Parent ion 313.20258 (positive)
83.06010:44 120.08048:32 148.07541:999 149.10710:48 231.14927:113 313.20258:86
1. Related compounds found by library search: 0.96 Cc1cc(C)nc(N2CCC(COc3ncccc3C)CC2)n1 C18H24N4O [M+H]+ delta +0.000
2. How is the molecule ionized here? [M+H]+
3. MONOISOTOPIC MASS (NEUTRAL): 312.1950
4. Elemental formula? C18H24N4O
5. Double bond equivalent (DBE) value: 9
6. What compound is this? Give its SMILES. CN(C)c1cccc(C(=O)N2CCCCC2c2ccnn2C)c1
7. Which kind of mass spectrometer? Orbitrap ID-X
8. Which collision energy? NCE 30%
